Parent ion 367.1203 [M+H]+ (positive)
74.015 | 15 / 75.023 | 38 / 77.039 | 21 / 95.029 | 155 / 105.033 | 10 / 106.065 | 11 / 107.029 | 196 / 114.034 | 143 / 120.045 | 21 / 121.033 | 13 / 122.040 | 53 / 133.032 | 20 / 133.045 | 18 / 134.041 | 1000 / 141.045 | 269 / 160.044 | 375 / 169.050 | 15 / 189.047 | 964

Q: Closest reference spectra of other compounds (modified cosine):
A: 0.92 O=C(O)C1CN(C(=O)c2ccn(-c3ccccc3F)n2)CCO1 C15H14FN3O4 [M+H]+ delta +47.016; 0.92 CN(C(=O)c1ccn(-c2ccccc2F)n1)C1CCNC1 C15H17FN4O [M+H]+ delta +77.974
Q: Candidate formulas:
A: C10H17F2N8O3P (+0.3 ppm), C19H15FN4O3 (+0.6 ppm), C15H24Cl2N2O4 (+4.7 ppm), C12H26ClF2N2O2PS (+5.7 ppm), C15H11FN10O (+7.9 ppm); 119 CHNOPSFCl formulas within 10 ppm
Q: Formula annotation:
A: C19H15FN4O3
Q: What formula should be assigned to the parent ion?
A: C19H16FN4O3+
Q: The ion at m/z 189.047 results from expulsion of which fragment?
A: C9H10N2O2
Q: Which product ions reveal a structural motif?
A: 77.039 = phenyl
Q: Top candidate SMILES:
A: CN1C(=O)COc2ccc(NC(=O)c3ccn(-c4ccccc4F)n3)cc21
Q: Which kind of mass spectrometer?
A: Bruker timsTOF Pro 2
Q: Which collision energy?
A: 60 eV
Q: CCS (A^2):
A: 191.5
